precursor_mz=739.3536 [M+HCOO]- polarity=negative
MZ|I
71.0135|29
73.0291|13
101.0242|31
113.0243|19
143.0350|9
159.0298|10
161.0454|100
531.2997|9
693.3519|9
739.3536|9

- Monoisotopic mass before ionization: 694.3564
- So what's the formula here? C36H54O13
- Major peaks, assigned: 161.0454 C6H9O5-; 113.0243 C5H5O3-; 101.0242 C4H5O3-; 73.0291 C3H5O2-; 71.0135 C3H3O2-
- Classification: Steroids and steroid derivatives / Steroid lactones
- How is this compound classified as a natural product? Terpenoids / Steroids
- Give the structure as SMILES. C1(OC)CC(OC2CCC3(C=O)C(CCC4C3CCC3(C)C(C5=CC(=O)OC5)CCC43O)C2)OC(C)C1OC1OC(CO)C(O)C(O)C1O
- Name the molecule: Boivinide c
- Organisms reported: Strophanthus boivinii
- MS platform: Orbitrap ID-X
- CE: NCE 20%
